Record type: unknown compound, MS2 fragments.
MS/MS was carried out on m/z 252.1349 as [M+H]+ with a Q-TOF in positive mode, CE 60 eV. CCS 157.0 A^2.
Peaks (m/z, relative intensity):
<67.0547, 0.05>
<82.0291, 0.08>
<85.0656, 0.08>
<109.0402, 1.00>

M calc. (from [M+H]+): 252.1349 - 1.0073 = 251.1276 Da
Candidates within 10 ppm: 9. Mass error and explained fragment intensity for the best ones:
C12H17N3O3 +2.5 ppm, 100%
C10H22NO4P -4.1 ppm, 93%
C11H22ClNO3 -4.8 ppm, 89%
C10H14FN7 -7.4 ppm, 93%
Assigning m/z 85.0656 as C5H9O+ works for C12H17N3O3; the same peak has no subformula in C10H14FN7.
Chosen: C12H17N3O3. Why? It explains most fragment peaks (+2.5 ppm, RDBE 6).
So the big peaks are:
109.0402 C5H5N2O+, loss of C7H13NO2
85.0656 C5H9O+, loss of C7H9N3O2
82.0291 C4H4NO+, loss of C8H14N2O2
67.0547 C5H7+, loss of C7H11N3O3
Substructures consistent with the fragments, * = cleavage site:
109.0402 *C(=O)c1cn[nH]c1C
67.0547 *CC(*)C1CC1
Identified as methyl 3-cyclopropyl-3-[(5-methyl-1H-pyrazol-4-yl)formamido]propanoate (C12H17N3O3); SMILES: COC(=O)CC(NC(=O)c1cn[nH]c1C)C1CC1
